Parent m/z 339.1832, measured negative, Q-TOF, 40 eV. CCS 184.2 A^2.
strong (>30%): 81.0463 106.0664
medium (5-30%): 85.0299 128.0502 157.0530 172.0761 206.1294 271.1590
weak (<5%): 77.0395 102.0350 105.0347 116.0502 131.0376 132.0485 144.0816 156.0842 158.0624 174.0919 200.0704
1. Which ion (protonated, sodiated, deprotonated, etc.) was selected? [M-H]-
2. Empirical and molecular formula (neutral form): C19H24N4O2
3. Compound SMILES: Cc1nccn1CCCNC(=O)c1ccccc1N(C)C(=O)C1CC1
